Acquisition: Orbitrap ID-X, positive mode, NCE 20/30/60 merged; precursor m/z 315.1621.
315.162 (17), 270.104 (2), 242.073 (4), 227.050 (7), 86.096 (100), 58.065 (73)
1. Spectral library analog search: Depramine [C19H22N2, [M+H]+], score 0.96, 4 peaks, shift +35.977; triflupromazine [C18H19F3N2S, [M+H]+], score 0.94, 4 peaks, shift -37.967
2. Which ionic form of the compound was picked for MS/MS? [M+H]+
3. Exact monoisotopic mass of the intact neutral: 314.1550
4. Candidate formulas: C19H23ClN2 (-0.5 ppm), C11H27ClN4O2S (+1.6 ppm), C13H24F2O6 (+2.3 ppm), C15H24FN2O2P (-3.6 ppm), C9H23FN6O3S (+3.8 ppm); 15 CHNOPSFCl formulas within 5 ppm
5. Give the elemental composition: C19H23ClN2
6. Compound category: Benzazepines / Dibenzazepines
7. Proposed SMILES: CN(C)CCCN1c2ccccc2CCc2ccc(Cl)cc21
8. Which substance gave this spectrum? clomipramine
